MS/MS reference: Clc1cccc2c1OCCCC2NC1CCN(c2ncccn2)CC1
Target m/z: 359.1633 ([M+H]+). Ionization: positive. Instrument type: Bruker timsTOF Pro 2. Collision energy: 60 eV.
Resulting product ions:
77.0386 [3], 91.0546 [7], 108.0560 [13], 115.0549 [20], 117.0703 [39], 125.0157 [55], 127.0547 [14], 129.0710 [4], 131.0497 [53], 134.0716 [18], 141.0105 [30], 145.0653 [68], 146.0732 [100], 162.1031 [7], 166.0188 [3], 181.0428 [5].
Ion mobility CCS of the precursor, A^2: 183.4
